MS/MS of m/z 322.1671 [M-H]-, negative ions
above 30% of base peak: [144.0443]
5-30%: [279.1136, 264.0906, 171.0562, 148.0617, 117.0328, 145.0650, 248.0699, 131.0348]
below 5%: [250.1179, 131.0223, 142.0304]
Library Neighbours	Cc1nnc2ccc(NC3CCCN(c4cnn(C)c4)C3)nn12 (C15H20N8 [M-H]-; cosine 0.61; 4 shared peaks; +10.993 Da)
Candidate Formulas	C18H21N5O (-0.7 ppm), C16H26N3O2P (-5.8 ppm), C11H26N5O4P (+6.6 ppm); 21 CHNOPSFCl formulas within 10 ppm
Formula	C18H21N5O
Groups	methoxy; benzene ring; pyrazole; pyrimidine
Smiles	O(C)c1ccc(C2(CNc3ncnc4c3cnn4C)CCC2)cc1
Instrument	Bruker timsTOF Pro 2
Collision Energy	60 eV
Ccs	184.2
